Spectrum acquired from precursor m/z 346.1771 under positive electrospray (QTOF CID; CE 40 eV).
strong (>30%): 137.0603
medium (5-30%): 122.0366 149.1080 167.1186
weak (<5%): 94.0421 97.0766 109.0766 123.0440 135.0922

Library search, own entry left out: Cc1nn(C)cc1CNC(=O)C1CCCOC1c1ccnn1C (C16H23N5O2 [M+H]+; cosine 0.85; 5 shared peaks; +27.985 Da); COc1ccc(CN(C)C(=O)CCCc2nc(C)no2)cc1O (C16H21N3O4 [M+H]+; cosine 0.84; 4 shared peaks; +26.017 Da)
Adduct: [M+H]+
Which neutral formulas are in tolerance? C12H29Cl2N5O2 (0.0 ppm), C15H24FN3O5 (-0.5 ppm), C18H23N3O4 (+2.8 ppm), C13H29FNO6P (-5.3 ppm); 48 CHNOPSFCl formulas within 10 ppm
Which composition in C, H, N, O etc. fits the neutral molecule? C18H23N3O4
Deduced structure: COc1cc(CNC(=O)C2CCOC2c2cnn(C)c2C)ccc1O
